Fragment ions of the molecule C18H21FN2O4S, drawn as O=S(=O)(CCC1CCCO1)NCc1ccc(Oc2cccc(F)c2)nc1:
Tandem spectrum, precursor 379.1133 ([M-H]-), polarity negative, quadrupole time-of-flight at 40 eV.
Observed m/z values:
63.9632	23	O2S-
64.9708	20	HO2S-
111.0258	54	C6H4FO-
163.0438	4	C6H11O3S-
188.0522	100	C11H7FNO-
217.0780	3	C12H10FN2O-
263.0305	21	C12H8FN2O2S-
281.0403	15	C12H10FN2O3S-
Collision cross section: 198.5
